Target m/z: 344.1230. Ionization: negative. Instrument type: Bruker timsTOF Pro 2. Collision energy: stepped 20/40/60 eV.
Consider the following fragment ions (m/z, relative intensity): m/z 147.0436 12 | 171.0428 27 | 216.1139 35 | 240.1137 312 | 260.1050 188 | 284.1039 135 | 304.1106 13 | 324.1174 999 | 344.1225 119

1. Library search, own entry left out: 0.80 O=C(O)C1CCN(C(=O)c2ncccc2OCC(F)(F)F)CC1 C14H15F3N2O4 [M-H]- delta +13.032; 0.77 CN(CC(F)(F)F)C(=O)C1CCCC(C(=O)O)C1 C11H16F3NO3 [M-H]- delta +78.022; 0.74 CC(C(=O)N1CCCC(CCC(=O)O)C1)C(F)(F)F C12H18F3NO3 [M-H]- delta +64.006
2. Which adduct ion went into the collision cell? [M-H]-
3. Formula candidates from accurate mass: C10H24N3O8P (+0.5 ppm), C15H18F3N3O3 (+0.7 ppm), C16H22F2NO3P (-0.8 ppm), C12H27NO6S2 (+6.7 ppm), C14H24N3O3PS (+7.8 ppm); 67 CHNOPSFCl formulas within 10 ppm
4. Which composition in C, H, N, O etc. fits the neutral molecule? C15H18F3N3O3
5. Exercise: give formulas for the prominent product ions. 324.1174 C15H16F2N3O3-, 284.1039 C15H14N3O3-, 260.1050 C13H14N3O3-, 240.1137 C14H14N3O-, 216.1139 C12H14N3O-
6. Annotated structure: C1CC(CNC(=O)CC(F)(F)F)CN(c2cccc(C(=O)O)n2)C1
7. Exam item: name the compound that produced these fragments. 6-{3-[(3,3,3-trifluoropropanamido)methyl]piperidin-1-yl}pyridine-2-carboxylic acid
